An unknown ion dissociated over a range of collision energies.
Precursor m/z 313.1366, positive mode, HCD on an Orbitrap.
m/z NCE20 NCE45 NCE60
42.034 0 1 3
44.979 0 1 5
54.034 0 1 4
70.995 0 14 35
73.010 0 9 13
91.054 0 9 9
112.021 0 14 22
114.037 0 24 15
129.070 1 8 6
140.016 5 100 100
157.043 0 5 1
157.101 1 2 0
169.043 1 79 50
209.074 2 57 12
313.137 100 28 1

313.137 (C18H21N2OS+) rules the low-energy spectrum, and 140.016 (C6H6NOS+) rules the high-energy one.
adduct	[M+H]+
fragments	209.074 C10H13N2OS+; 169.043 C7H9N2OS+; 140.016 C6H6NOS+; 114.037 C5H8NS+; 112.021 C5H6NS+
formula	C18H20N2OS
smiles	Cc1nc(C)c(C(=O)N2CC3(CC(c4ccccc4)C3)C2)s1
